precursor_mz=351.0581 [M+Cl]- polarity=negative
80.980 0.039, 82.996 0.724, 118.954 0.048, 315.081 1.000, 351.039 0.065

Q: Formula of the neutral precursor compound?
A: C16H16N2O3S
Q: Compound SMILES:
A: O=C(Nc1ccc(C(=O)N2CCOCC2)cc1)c1cccs1
Q: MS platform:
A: Orbitrap ID-X
Q: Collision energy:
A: stepped or merged NCE 15/20/60
